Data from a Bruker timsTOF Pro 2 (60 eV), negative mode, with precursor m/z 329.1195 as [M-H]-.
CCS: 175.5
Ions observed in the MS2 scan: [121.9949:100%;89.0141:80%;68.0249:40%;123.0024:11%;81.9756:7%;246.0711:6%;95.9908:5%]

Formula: C15H18N6OS
Precursor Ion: C15H17N6OS-
Smiles: c1ncnn1CC1CCCCN1CC(=O)Nc1sccc1C#N
